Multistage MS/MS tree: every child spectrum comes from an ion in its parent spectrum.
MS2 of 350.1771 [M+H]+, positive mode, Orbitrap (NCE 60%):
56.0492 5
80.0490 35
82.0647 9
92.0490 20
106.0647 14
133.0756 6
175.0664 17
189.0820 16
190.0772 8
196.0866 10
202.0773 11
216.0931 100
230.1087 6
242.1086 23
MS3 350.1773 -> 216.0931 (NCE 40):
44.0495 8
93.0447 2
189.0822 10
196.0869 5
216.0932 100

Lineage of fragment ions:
C20H21FN5+ -(C8H10N2)-> C12H11FN3+
FORMULA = C20H20FN5
SMILES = Fc1c(-c2ccccc2)ncnc1N1CCN(Cc2ccncc2)CC1
